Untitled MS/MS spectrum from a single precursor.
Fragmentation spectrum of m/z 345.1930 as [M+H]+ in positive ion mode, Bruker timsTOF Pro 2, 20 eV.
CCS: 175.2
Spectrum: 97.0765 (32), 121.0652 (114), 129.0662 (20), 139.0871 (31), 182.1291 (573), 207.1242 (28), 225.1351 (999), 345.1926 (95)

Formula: C18H24N4O3
Smiles: CCn1cc(C2CN(C(=O)NC(C)c3cccc(O)c3)CCO2)cn1
